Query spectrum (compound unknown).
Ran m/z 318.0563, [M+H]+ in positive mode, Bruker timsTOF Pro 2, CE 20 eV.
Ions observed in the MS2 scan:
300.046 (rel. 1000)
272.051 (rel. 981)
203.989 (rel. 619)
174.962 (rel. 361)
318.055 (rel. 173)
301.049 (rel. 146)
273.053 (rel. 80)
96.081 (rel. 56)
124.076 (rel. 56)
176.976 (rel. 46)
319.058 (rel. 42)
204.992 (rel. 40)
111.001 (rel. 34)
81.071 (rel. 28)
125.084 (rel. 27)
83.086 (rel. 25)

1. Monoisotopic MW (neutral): 317.0489
2. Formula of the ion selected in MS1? C13H17ClNO4S+
3. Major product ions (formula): 300.046 C13H15ClNO3S+; 272.051 C12H15ClNO2S+; 203.989 C7H7ClNO2S+; 174.962 C6H4ClO2S+; 96.081 C6H10N+
4. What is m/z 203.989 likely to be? C7H7ClNO2S+
5. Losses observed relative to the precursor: H2O (water) to 300.046; CH2O2 (formic acid (or H2O + CO)) to 272.051
6. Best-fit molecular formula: C13H16ClNO4S
7. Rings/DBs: 6
8. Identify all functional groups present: carboxylic acid, sulfonamide, benzene ring, pyrrolidine, aryl chloride
9. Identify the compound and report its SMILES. CCC1C(C(=O)O)CCN1S(=O)(=O)c1cccc(Cl)c1
